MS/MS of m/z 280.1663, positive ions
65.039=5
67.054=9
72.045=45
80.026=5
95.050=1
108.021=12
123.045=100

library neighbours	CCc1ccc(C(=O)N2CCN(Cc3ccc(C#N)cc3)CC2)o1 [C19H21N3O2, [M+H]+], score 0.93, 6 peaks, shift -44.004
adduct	[M+H]+
formula	C14H21N3O3
groups	amide, urea, piperazine, furan
smiles	CCc1ccc(C(=O)N2CCN(C(=O)N(C)C)CC2)o1
instrument	Bruker timsTOF Pro 2
collision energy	60 eV
ccs	161.2
